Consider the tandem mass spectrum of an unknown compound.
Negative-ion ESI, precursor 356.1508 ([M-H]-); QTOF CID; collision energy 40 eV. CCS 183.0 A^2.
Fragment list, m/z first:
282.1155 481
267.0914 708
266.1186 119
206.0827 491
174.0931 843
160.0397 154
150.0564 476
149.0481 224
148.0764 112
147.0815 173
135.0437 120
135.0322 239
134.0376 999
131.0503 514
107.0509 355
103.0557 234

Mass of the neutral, [M-H]- basis: 356.1508 + 1.0073 = 357.1581 Da
Mass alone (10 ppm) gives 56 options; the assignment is C20H23NO5, error +1.3 ppm, RDBE 10.
Peak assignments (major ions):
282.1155 C17H16NO3-, loss of C3H6O2 (methyl acetate or propionic acid)
266.1186 C17H16NO2-, loss of C3H6O3
206.0827 C11H12NO3-, loss of C9H10O2
174.0931 C11H12NO-, loss of C9H10O4
147.0815 C10H11O-, loss of C10H11NO4
134.0376 C8H6O2-, loss of C12H16NO3
131.0503 C9H7O-, loss of C11H15NO4
107.0509 C7H7O-, loss of C13H15NO4
103.0557 C8H7-, loss of C12H15NO5
Cleavage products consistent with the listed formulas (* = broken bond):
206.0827 *C(=O)NC(C)c1cc(OC)ccc1OC
174.0931 *c1ccc(CCC(=O)NC(*)C)cc1
134.0376 *Cc1ccc(C(=O)O)cc1
103.0557 *CCc1ccc(*)cc1
Result: 4-(2-{[1-(2,5-dimethoxyphenyl)ethyl]carbamoyl}ethyl)benzoic acid | C20H23NO5 | COc1ccc(OC)c(C(C)NC(=O)CCc2ccc(C(=O)O)cc2)c1
